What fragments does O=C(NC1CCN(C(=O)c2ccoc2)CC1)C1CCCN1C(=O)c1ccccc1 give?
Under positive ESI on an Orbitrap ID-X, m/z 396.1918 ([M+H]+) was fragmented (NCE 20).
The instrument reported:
{"data": {"70.0650": 24, "105.0337": 96, "174.0914": 999, "178.1227": 44, "202.0864": 851, "219.0383": 27, "311.1194": 22}}
